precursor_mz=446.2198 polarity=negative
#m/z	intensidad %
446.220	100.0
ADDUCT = [M-H]-
CANDIDATE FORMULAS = C25H29N5O3 (+0.1 ppm), C19H34ClF4N3O2 (-1.1 ppm), C22H38FNO3S2 (-1.4 ppm), C15H35F2N7O2S2 (+2.0 ppm), C16H37N3O9S (+4.5 ppm); 58 CHNOPSFCl formulas within 5 ppm
FORMULA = C25H29N5O3
INSTRUMENT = Orbitrap ID-X
COLLISION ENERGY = NCE 20%
